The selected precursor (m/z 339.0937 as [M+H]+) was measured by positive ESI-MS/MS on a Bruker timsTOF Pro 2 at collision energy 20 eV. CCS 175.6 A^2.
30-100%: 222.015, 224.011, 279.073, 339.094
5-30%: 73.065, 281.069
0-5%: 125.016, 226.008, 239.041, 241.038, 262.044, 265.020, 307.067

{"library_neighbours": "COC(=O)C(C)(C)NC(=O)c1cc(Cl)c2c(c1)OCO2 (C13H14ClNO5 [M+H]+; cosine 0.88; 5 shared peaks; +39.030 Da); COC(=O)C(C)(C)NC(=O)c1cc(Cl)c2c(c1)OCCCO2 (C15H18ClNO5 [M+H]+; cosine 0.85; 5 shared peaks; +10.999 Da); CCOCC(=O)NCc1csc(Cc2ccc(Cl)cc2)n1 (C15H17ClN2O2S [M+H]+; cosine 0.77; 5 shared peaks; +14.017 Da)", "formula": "C16H19ClN2O2S", "precursor_ion": "C16H20ClN2O2S+", "fragments": "279.073 C14H16ClN2S+, 222.015 C11H9ClNS+, 73.065 C4H9O+", "smiles": "CCC(OC)C(=O)NCc1csc(Cc2ccc(Cl)cc2)n1"}
